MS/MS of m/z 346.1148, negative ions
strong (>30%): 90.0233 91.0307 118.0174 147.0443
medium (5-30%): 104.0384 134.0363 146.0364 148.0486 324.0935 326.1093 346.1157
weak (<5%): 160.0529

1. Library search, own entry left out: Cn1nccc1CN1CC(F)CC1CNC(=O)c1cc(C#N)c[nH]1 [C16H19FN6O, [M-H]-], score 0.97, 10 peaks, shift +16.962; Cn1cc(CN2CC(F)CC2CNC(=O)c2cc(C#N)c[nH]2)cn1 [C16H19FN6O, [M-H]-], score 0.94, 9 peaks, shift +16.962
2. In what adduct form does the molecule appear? [M-H]-
3. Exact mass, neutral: 347.1216
4. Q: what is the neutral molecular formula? C16H18FN5OS
5. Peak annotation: 147.0443 C7H5N3O-, 134.0363 C6H4N3O-, 91.0307 C5H3N2-
6. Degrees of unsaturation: 10
7. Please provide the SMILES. Cc1nc(CN2CC(F)CC2CNC(=O)c2cc(C#N)c[nH]2)cs1
8. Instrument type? Bruker timsTOF Pro 2
9. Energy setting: 40 eV
10. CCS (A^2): 184.2
